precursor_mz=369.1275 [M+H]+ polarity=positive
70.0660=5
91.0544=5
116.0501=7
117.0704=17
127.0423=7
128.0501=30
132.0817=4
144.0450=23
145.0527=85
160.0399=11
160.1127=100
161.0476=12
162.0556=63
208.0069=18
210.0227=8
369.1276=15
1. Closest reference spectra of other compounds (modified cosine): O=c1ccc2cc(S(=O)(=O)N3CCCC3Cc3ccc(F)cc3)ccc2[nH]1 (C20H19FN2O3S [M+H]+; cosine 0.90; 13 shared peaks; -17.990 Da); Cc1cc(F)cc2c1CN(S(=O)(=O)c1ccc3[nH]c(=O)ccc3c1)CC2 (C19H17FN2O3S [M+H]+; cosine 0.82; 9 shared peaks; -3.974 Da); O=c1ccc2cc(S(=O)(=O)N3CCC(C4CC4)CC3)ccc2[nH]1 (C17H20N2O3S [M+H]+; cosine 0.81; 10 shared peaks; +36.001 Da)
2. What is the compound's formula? C20H20N2O3S
3. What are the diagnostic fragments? 91.0544 = benzyl/tropylium, 70.0660 = pyrrolinium (proline/pyrrolidine immonium)
4. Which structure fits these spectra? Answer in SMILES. O=c1ccc2cc(S(=O)(=O)N3CCCC3Cc3ccccc3)ccc2[nH]1
5. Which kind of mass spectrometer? Bruker timsTOF Pro 2
6. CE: 40 eV
7. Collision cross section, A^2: 185.0
